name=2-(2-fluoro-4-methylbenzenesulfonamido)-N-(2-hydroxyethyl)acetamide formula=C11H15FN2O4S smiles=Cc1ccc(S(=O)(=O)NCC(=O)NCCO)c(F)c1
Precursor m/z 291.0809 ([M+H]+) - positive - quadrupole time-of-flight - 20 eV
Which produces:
peaks:
  72.0451: 218  # C3H6NO+
  99.0559: 241  # C4H7N2O+
  101.0715: 468  # C4H9N2O+
  157.0123: 229  # C7H6FOS+
  173.0072: 991  # C7H6FO2S+
  202.0337: 999  # C8H9FNO2S+
  245.0759: 90  # C10H14FN2O2S+
  273.0709: 735  # C11H14FN2O3S+
  291.0817: 404  # C11H16FN2O4S+
CCS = 164.9
